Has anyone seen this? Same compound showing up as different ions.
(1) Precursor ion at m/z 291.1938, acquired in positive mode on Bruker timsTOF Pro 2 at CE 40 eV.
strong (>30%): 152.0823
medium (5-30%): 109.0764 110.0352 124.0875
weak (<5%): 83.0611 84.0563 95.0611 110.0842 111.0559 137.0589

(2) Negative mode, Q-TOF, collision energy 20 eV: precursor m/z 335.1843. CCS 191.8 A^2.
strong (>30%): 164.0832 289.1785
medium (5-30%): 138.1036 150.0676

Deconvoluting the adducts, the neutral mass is 290.1865 from 291.1938 as [M+H]+; 290.1861 from 335.1843 as [M+HCOO]-.
1. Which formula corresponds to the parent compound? C14H22N6O
2. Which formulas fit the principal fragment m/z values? from the [M+HCOO]- precursor, 289.1785 C14H21N6O-; 164.0832 C8H10N3O-; 150.0676 C7H8N3O-; 138.1036 C7H12N3-
3. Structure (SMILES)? Cc1nn(C)c(C)c1NC(=O)Nc1cnn(CC(C)C)c1
